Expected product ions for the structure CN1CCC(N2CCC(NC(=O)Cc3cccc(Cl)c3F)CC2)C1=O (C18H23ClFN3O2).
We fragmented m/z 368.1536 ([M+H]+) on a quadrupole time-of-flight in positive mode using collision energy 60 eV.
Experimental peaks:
82.0660:208[C5H8N+] 83.0734:86[C5H9N+] 84.0814:77[C5H10N+] 98.0610:357[C5H8NO+] 99.0685:243[C5H9NO+] 99.0923:655[C5H11N2+] 110.0970:665[C7H12N+] 112.1131:139[C7H14N+] 122.0971:140 127.0877:772[C6H11N2O+] 143.0068:999[C7H5ClF+] 240.0590:240[C12H12ClFNO+]
Collision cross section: 185.4
